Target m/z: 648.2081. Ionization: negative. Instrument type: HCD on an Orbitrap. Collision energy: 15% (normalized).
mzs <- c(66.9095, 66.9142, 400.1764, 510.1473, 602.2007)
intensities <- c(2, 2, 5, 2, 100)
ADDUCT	[M+HCOO]-
NEUTRAL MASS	603.2093
FORMULA	C32H28F3N5O4
FRAGMENTS	602.2007 C32H27F3N5O4-
SMILES	CCOc1ccc(-n2c(C(C)N(Cc3cccnc3)C(=O)Cc3ccc(OC(F)(F)F)cc3)nc3ncccc3c2=O)cc1
